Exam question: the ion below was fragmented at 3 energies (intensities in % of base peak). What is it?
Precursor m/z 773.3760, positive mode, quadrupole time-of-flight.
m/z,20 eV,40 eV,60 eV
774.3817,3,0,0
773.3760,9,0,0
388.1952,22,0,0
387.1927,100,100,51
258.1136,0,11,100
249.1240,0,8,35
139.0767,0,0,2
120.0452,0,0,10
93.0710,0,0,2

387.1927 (C21H27N2O5+) is most intense at low collision energy but is overtaken by 258.1136 (C15H16NO3+) at high collision energy.
- In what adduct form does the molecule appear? [2M+H]+
- Interpreted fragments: 387.1927 C21H27N2O5+, 258.1136 C15H16NO3+, 249.1240 C13H17N2O3+, 120.0452 C7H6NO+
- Molecular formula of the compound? C21H26N2O5
- SMILES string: O=C(O)C1CCN(C(=O)c2ccc(NC(=O)C3CC34CCOCC4)cc2)CC1
